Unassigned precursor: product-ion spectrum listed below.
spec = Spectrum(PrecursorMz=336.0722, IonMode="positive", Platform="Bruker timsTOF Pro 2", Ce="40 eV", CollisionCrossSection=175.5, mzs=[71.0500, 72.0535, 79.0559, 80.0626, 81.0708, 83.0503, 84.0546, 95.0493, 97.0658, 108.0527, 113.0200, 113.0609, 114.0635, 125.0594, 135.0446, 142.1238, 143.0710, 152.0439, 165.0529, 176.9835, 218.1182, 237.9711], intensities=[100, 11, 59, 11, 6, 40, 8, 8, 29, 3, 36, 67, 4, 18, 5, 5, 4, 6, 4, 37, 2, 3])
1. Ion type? [M+H]+
2. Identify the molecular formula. C13H15F2NO5S
3. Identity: 2-[4-(3,4-difluorobenzenesulfonamido)oxan-4-yl]acetic acid
4. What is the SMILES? O=C(O)CC1(NS(=O)(=O)c2ccc(F)c(F)c2)CCOCC1
